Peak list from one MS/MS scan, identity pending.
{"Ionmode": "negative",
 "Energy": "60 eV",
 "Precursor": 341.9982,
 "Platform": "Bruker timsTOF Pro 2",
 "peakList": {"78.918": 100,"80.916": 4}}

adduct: [M-H]-
neutral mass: 343.0055
precursor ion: C13H13BrNO5-
fragments: 78.918 Br-
diagnostic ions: 78.918 = bromide
formula: C13H14BrNO5
rdbe: 7
groups: carboxylic acid; amide; methoxy; benzene ring; morpholine; aryl bromide
smiles: COc1ccc(Br)c(C(=O)N2CCOC(C(=O)O)C2)c1
